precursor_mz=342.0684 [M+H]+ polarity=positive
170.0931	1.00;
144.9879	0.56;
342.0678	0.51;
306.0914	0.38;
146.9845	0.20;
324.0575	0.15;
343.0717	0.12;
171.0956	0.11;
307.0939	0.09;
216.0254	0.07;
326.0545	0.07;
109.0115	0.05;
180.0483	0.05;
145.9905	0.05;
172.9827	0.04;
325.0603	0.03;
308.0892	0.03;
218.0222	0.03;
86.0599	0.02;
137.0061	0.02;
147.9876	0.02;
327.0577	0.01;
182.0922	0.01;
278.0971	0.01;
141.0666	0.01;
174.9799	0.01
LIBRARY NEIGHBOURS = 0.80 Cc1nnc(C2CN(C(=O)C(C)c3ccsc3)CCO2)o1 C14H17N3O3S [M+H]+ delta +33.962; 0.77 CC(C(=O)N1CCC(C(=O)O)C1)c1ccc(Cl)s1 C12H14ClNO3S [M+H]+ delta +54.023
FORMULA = C14H16ClN3O3S
FRAGMENTS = 324.0575 C14H15ClN3O2S+, 306.0914 C14H16N3O3S+, 216.0254 C9H11ClNOS+, 180.0483 C9H10NOS+, 172.9827 C7H6ClOS+, 170.0931 C7H12N3O2+, 144.9879 C6H6ClS+, 109.0115 C6H5S+
SMILES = Cc1nnc(C2CN(C(=O)C(C)c3ccc(Cl)s3)CCO2)o1
INSTRUMENT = Bruker timsTOF Pro 2
COLLISION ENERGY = 20 eV
CCS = 166.9
